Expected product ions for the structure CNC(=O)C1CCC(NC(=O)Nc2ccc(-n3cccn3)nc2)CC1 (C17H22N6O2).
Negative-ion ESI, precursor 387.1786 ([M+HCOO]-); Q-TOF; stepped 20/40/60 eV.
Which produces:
159.068:100[C8H7N4-] 124.077:77[C7H10NO-] 181.098:59[C9H13N2O2-] 341.172:43[C17H21N6O2-] 387.179:3 158.060:3
